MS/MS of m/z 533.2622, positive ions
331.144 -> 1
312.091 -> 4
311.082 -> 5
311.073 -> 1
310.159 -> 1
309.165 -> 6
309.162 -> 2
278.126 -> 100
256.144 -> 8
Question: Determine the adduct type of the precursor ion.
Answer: [2M+Na]+
Question: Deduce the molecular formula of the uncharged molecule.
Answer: C15H17N3O
Question: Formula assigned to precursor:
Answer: C30H34N6NaO2+
Question: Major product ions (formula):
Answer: 278.126 C15H17N3NaO+
Question: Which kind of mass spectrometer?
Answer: Bruker timsTOF Pro 2
Question: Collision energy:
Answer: 20 eV
Question: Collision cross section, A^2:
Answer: 238.4
